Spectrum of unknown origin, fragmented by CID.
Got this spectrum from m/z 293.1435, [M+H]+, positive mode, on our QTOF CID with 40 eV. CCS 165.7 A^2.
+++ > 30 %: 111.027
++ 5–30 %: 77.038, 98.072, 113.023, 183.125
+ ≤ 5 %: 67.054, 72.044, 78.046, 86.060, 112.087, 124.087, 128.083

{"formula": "C14H20N4OS", "smiles": "CCn1cnnc1C1CN(Cc2ccc(C)s2)CCO1"}
